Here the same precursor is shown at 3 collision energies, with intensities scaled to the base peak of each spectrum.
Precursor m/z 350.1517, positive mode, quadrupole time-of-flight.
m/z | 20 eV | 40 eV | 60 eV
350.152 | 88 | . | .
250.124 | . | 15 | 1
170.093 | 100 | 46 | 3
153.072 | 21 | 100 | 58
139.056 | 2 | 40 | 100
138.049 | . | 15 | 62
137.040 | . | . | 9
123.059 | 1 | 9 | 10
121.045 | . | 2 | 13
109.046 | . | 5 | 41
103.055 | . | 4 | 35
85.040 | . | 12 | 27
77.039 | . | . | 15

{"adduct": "[M+H]+", "fragments": "250.124 C14H17FNO2+; 153.072 C9H10FO+; 139.056 C8H8FO+; 123.059 C8H8F+; 121.045 C8H6F+; 109.046 C7H6F+; 85.040 C3H5N2O+; 77.039 C6H5+", "formula": "C17H20FN3O4", "smiles": "COc1cccc(CCC(=O)NC2COCC2Oc2cn[nH]c2)c1F"}
